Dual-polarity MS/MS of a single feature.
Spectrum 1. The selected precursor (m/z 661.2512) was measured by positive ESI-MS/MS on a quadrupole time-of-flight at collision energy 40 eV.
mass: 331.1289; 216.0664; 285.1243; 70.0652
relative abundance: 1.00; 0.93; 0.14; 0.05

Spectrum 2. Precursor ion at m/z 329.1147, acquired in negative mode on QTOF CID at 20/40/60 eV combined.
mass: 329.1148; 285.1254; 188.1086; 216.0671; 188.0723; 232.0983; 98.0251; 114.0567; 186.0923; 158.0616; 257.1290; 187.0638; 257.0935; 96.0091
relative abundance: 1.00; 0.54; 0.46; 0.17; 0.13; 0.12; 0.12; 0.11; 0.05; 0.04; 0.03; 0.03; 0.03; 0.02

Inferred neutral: 330.1220 from 661.2512 as [2M+H]+; 330.1220 from 329.1147 as [M-H]-
Q: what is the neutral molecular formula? C17H18N2O5. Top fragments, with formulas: from the [2M+H]+ precursor, 331.1289 C17H19N2O5+; 285.1243 C16H17N2O3+; 216.0664 C12H10NO3+; 70.0652 C4H8N+. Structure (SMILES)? O=C1CC(Cc2ccc(C(=O)N3CCCC3C(=O)O)cc2)C(=O)N1. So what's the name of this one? 1-{4-[(2,5-dioxopyrrolidin-3-yl)methyl]benzoyl}pyrrolidine-2-carboxylic acid.
